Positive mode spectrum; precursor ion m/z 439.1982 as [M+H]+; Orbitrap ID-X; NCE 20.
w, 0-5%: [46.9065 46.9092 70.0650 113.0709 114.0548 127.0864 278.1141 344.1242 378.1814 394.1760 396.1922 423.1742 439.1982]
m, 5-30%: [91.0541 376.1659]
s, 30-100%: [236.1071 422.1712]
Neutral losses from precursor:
H3N (ammonia) to 422.1712
Elemental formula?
C23H26N4O5
What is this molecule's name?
EiM08-11065
Translate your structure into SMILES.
O=C(Cn1ccc2cc(OCc3ccccc3)ccc21)NC(CCCNC(N)=O)C(=O)O
